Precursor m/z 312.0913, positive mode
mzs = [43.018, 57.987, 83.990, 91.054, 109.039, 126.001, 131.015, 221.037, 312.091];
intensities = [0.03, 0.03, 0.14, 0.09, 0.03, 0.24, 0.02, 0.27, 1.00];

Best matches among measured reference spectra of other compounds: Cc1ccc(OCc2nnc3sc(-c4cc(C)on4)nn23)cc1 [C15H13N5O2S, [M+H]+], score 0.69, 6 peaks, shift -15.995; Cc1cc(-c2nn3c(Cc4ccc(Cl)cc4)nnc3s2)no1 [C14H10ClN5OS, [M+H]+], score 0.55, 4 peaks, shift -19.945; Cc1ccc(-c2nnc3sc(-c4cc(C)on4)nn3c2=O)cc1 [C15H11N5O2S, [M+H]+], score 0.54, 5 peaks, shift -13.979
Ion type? [M+H]+
Suggest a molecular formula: C15H13N5OS
Write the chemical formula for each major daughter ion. 221.037 C8H7N5OS+, 91.054 C7H7+
Which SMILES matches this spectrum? Cc1cc(-c2nn3c(CCc4ccccc4)nnc3s2)no1
Instrument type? Orbitrap ID-X
Energy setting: NCE 20/45/60 merged
